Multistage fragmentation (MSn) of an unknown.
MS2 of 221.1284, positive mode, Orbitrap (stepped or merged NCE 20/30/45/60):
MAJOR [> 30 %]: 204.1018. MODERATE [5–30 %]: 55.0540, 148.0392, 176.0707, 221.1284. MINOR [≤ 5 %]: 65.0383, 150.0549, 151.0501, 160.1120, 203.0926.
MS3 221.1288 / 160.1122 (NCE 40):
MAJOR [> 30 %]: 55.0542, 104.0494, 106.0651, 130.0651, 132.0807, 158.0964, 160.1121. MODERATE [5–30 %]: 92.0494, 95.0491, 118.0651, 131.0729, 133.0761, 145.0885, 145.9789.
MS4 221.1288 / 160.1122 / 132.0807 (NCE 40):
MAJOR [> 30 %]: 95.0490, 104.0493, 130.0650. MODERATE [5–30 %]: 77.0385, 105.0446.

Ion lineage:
C12H17N2O2+, minus CH3NO2 gives C11H14N+, minus C2H4 gives C9H10N+
The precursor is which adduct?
[M+H]+
Chemical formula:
C12H16N2O2
Canonical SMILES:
NC1CCN(c2ccc(C(=O)O)cc2)CC1
